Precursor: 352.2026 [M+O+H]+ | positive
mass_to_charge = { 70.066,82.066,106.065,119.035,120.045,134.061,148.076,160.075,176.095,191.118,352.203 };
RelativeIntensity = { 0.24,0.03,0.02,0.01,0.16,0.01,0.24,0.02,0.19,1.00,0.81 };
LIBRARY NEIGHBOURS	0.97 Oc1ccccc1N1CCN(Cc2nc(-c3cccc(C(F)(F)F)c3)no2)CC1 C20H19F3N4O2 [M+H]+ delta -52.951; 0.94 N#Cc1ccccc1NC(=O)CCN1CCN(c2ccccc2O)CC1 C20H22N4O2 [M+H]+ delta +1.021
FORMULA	C21H25N3O
PRECURSOR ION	C21H26N3O2+
SMILES	c1ccccc1CCNC(=O)CN(CC)C(C)c1ccc(C#N)cc1
NAME	2-{[1-(4-cyanophenyl)ethyl](ethyl)amino}-N-(2-phenylethyl)acetamide
INSTRUMENT	Bruker timsTOF Pro 2
COLLISION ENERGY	20/40/60 eV combined
CCS	191.6
